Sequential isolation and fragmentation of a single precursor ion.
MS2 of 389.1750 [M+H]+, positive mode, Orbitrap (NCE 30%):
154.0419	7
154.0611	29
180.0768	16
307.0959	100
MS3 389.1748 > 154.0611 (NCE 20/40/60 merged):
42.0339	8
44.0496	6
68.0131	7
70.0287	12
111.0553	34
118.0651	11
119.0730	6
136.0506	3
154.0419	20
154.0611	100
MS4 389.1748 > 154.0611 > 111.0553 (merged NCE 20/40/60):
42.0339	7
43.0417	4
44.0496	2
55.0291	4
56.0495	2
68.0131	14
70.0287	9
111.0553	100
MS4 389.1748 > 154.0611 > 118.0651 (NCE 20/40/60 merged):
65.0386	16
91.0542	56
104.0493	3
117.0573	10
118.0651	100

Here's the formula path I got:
C20H26ClN4O2+ -(C14H18ClN)-> C6H8N3O2+ -(CHNO)-> C5H7N2O+
Q: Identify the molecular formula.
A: C20H25ClN4O2
Q: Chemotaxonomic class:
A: Piperazines
Q: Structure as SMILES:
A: O=c1cc(N2CCN(c3cccc(Cl)c3)CC2)[nH]c(=O)n1C1CCCCC1
